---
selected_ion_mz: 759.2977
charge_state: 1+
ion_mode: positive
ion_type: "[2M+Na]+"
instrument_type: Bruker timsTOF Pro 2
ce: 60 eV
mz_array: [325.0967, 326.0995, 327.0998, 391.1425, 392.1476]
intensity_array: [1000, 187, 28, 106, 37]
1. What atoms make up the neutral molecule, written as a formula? C21H21FN2O3
